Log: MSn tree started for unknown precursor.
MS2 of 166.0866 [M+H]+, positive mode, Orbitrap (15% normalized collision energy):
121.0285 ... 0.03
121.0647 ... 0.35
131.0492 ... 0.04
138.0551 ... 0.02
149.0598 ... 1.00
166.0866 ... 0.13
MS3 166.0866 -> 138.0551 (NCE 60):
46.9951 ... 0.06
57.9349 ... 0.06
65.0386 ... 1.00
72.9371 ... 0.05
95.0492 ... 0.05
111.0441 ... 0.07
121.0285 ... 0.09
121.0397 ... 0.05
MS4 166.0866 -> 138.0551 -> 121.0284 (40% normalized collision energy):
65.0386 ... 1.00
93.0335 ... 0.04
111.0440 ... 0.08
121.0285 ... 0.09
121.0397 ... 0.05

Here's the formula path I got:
C9H12NO2+ -(C2H4)-> C7H8NO2+ -(H3N)-> C7H5O2+
Suggest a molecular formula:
C9H11NO2
Give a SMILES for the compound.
CCOc1ccccc1C(N)=O
Identify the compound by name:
2-ETHOXYBENZAMIDE
